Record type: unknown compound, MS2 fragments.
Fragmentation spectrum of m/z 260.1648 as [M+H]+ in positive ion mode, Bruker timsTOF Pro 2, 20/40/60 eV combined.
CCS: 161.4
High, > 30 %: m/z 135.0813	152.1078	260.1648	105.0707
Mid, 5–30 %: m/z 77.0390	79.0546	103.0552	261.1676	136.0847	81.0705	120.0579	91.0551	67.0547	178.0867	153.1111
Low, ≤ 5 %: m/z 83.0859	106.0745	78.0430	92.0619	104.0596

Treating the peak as [M+H]+ leaves a neutral of 260.1648 - 1.0073 = 259.1575 Da.
Mass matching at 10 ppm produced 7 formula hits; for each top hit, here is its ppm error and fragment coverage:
C16H21NO2 +1.1 ppm, 89%
C9H21N7S -1.5 ppm, 33%
C6H19F2N7O2 +2.7 ppm, 66%
C11H22ClN5 +4.4 ppm, 47%
C9H18FN7O +7.1 ppm, 83%
Top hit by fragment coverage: C16H21NO2 [+1.1 ppm, RDBE 7]
Working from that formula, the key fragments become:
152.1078 C9H14NO+, loss of C7H8O
135.0813 C9H11O+, loss of C7H11NO
105.0707 C8H9+, loss of C8H13NO2
79.0546 C6H7+, loss of C10H15NO2
77.0390 C6H5+, loss of C10H17NO2; phenyl
The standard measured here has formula C16H21NO2 and structure c1ccc(OC)cc1CCNC(=O)CC1C=CCC1.
